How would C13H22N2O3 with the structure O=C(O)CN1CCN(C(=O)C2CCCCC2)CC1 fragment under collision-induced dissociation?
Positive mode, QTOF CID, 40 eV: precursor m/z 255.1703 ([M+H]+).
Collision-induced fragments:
mz = [99.092, 83.086, 145.098, 84.069, 102.056, 70.065]
I = [100, 63, 60, 5, 4, 3]
assignment = ["C5H11N2+", "C6H11+", "C6H13N2O2+", "C4H8N2+", "C4H8NO2+", "C4H8N+"]
CCS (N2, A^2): 166.1
